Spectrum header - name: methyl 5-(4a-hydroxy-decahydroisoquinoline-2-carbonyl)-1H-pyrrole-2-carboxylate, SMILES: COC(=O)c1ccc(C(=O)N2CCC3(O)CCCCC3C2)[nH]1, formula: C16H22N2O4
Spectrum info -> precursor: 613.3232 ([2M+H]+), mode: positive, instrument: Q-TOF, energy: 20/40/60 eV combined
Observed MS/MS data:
abundant (over 30%) | 289.1544 307.1669
less abundant (5 to 30%) | 121.1032 138.1274
CCS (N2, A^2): 238.8
